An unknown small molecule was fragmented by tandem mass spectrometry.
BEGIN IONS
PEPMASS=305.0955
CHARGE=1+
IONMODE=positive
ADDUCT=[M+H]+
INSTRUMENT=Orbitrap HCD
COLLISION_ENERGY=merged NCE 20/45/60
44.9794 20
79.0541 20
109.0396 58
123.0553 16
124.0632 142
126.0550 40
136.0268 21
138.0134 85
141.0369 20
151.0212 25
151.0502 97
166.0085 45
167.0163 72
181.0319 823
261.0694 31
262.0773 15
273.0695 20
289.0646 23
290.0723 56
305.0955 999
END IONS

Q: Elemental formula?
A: C15H16N2O3S
Q: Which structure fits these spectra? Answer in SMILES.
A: COc1ccc(NC(=O)c2ccc(SC)cc2OC)cn1
